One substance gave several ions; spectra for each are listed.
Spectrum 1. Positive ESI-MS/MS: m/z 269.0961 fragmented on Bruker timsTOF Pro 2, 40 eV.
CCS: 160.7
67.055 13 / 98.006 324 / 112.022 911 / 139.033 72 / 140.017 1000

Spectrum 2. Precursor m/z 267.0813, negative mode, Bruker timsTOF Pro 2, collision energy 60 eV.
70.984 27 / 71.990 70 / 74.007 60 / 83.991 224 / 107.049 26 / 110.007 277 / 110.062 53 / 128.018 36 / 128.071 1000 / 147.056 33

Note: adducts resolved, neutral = 268.0888 from 269.0961 as [M+H]+; 268.0886 from 267.0813 as [M-H]-.
Formula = C12H16N2O3S
Fragments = from the [M+H]+ precursor, 140.017 C6H6NOS+; 139.033 C6H7N2S+; 112.022 C5H6NS+; 98.006 C4H4NS+
Smiles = N(C(=O)CCc1nccs1)C1CCC(C(=O)O)C1
